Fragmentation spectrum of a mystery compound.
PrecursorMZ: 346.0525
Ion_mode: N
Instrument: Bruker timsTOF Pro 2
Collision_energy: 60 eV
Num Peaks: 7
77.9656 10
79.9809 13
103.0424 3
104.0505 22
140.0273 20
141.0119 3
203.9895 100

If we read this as [M-H]-, the neutral should be 346.0525 + 1.0073 = 347.0598 Da.
Accurate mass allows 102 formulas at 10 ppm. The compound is C14H18ClNO5S (+1.0 ppm, 6 rings plus double bonds).
Diagnostic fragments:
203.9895 C7H7ClNO2S-, loss of C7H10O3
104.0505 C7H6N-, loss of C7H11ClO5S
103.0424 C7H5N-, loss of C7H12ClO5S
79.9809 H2NO2S-, loss of C14H15ClO3
77.9656 NO2S-, loss of C14H17ClO3
Fragment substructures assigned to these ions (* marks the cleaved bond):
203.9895 *NS(=O)(=O)c1ccc(C)c(Cl)c1
79.9809 *NS(*)(=O)=O
77.9656 *NS(*)(=O)=O
Candidate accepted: c1cc(C)c(Cl)cc1S(=O)(=O)NCC1(C(=O)O)CCOCC1, C14H18ClNO5S.
